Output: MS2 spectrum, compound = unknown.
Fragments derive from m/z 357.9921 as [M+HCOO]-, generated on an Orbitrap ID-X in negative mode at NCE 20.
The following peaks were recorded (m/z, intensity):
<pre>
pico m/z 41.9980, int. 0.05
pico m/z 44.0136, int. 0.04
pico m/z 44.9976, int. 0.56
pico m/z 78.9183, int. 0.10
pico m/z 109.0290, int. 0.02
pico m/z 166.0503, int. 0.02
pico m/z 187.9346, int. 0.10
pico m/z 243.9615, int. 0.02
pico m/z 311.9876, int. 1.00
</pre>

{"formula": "C12H12BrNO4", "smiles": "O=C(NCCC(O)c1ccco1)c1ccc(Br)o1"}
